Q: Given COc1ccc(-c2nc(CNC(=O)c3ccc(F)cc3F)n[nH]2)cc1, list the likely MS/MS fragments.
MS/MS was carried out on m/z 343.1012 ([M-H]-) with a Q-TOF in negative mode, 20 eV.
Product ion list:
135.0371 (16), 254.0694 (4), 268.0879 (2), 296.0836 (35) <C16H11FN3O2->, 303.0851 (4), 308.0607 (5), 308.0702 (19) <C16H9FN4O2->, 323.0933 (100) <C17H12FN4O2->
